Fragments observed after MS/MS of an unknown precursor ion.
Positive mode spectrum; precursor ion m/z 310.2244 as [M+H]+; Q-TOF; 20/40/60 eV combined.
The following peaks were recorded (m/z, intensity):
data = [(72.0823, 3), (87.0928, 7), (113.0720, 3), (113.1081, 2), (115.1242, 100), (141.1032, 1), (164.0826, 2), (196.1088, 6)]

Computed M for [M+H]+: 310.2244 - 1.0073 = 309.2171
Of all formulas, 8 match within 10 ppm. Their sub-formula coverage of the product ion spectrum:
C12H28FN5O3 -1.6 ppm, 96%
C15H27N5O2 +2.1 ppm, 100%
C13H32N3O3P -3.3 ppm, 90%
C10H28ClN9 +4.9 ppm, 96%
C10H25F2N9 -9.6 ppm, 90%
C15H27N5O2 explains m/z 113.0720 as C5H9N2O+, a fragment for which C10H28ClN9 has no subformula.
Of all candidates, C15H27N5O2 explains the product ions best (+2.1 ppm, RDBE 5).
Fragment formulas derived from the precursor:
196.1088 C9H14N3O2+, loss of C6H14N2
115.1242 C6H15N2+, loss of C9H13N3O2
113.0720 C5H9N2O+, loss of C10H19N3O
87.0928 C4H11N2+, loss of C11H17N3O2
Putative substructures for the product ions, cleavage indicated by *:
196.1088 *C(=O)Nc1c(C)nn(CCOC)c1C
115.1242 *N1CCCN(C)CC1
Identification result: N-[1-(2-methoxyethyl)-3,5-dimethyl-1H-pyrazol-4-yl]-4-methyl-1,4-diazepane-1-carboxamide (C15H27N5O2) with SMILES COCCn1nc(C)c(NC(=O)N2CCCN(C)CC2)c1C.
